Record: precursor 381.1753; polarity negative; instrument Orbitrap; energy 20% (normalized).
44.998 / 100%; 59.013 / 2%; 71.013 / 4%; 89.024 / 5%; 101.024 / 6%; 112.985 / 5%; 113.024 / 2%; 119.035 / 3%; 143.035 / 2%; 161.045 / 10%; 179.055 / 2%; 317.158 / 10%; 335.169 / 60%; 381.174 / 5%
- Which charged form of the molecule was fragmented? [M+HCOO]-
- Top-ranked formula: C15H28O8
- Compound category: Lipids and lipid-like molecules > Fatty Acyls > Fatty acyl glycosides
- Which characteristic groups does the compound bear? alcohol; glycoside
- Assigned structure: C(C=C)(CO)C(CCO)CCOC1OC(CO)C(O)C(O)C1O
